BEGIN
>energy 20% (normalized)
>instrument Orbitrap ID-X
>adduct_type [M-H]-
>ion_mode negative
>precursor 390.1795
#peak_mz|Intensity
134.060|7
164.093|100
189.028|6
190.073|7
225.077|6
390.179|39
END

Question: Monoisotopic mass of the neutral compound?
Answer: 391.1869
Question: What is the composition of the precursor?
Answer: C19H20N9O-
Question: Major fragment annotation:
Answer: 225.077 C12H9N4O-; 190.073 C8H8N5O-; 164.093 C7H10N5-
Question: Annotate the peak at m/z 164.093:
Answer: C7H10N5-
Question: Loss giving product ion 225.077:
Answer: C7H11N5
Question: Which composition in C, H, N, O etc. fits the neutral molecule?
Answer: C19H21N9O
Question: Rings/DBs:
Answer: 14
Question: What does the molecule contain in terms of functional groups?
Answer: amide, benzene ring
Question: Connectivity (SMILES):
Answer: CC1=C(C(=O)Nc2cccc(-c3n[nH]c(C4CC4)n3)c2)C(C)n2nnnc2N1C
